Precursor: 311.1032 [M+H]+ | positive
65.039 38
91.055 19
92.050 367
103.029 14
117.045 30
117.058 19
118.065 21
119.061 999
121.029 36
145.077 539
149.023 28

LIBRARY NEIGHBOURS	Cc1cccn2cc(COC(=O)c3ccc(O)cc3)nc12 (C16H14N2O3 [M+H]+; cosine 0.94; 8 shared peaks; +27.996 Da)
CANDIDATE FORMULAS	C17H14N2O4 (+1.8 ppm), C18H10N6 (-2.5 ppm), C9H19ClN6O2S (-6.3 ppm), C10H16F6N2S (+6.7 ppm); 59 CHNOPSFCl formulas within 10 ppm
FORMULA	C17H14N2O4
PRECURSOR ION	C17H15N2O4+
FRAGMENTS	145.077 C9H9N2+, 121.029 C7H5O2+, 119.061 C7H7N2+, 117.045 C7H5N2+, 65.039 C5H5+
GROUPS	ester, benzene ring, pyridine, imidazole
NAME	{6-methylimidazo[1,2-a]pyridin-2-yl}methyl 1,3-dioxaindane-5-carboxylate
SMILES	n12cc(C)ccc1nc(COC(=O)c1ccc3c(c1)OCO3)c2
INSTRUMENT	Bruker timsTOF Pro 2
COLLISION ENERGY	60 eV
CCS	174.7
